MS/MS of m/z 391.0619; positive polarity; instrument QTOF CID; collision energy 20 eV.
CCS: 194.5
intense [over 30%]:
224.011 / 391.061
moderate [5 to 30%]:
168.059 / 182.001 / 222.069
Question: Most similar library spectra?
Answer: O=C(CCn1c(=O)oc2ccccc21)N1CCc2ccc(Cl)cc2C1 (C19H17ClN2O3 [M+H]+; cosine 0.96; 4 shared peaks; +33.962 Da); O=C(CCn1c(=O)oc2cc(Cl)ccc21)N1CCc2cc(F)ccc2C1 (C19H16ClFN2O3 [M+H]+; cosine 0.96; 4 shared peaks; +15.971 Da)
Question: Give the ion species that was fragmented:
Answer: [M+H]+
Question: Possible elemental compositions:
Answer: C19H16Cl2N2O3 (+2.1 ppm), C17H12ClF5N2O (-3.1 ppm), C18H10F4N4S (-4.1 ppm); 219 CHNOPSFCl formulas within 10 ppm
Question: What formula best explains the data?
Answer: C19H16Cl2N2O3
Question: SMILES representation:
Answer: O=C(CCn1c(=O)oc2cc(Cl)ccc21)N1CCc2cc(Cl)ccc2C1
Question: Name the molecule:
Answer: 6-chloro-3-[3-(6-chloro-1,2,3,4-tetrahydroisoquinolin-2-yl)-3-oxopropyl]-2,3-dihydro-1,3-benzoxazol-2-one
